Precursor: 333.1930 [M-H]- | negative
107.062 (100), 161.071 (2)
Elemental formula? C17H26N4O3
Groups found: amide, urea, pyridine, piperidine
Compound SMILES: CCOC1CCCN(C(=O)NCCC(=O)Nc2ccc(C)cn2)C1
Common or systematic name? 3-[(3-ethoxypiperidine-1-carbonyl)amino]-N-(5-methylpyridin-2-yl)propanamide
Instrument: Bruker timsTOF Pro 2
Collision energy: 40 eV
Collision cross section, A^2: 183.9
